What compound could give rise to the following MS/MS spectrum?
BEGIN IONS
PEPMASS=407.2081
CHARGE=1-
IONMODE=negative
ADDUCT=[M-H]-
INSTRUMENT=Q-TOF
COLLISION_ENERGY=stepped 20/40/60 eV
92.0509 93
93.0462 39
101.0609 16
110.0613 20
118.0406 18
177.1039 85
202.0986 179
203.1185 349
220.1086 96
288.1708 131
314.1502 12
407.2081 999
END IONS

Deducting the [M-H]- adduct from the precursor gives 407.2081 + 1.0073 = 408.2154 Da.
Taking C23H28N4O3 from the 78 candidates at 10 ppm (-1.9 ppm error, RDBE 12).
My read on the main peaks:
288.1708 C16H22N3O2-, loss of C7H5NO
220.1086 C11H14N3O2-, loss of C12H13NO
203.1185 C12H15N2O-, loss of C11H12N2O2
202.0986 C11H12N3O-, loss of C12H15NO2
92.0509 C6H6N-, loss of C17H21N3O3
Annotation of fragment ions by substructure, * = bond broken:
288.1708 *C1CCN(C(=O)c2cnccc2NC(=O)C(C)(C)C)CC1
220.1086 *N(*)C(=O)c1cnccc1NC(=O)C(C)(C)C
203.1185 *N1CCC(C(=O)Nc2ccccc2)CC1
202.0986 *Nc1ccncc1C(=O)N1CCC(*)CC1
It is 1-[4-(2,2-dimethylpropanamido)pyridine-3-carbonyl]-N-phenylpiperidine-4-carboxamide, C23H28N4O3; SMILES string CC(C)(C)C(=O)Nc1ccncc1C(=O)N1CCC(C(=O)Nc2ccccc2)CC1.
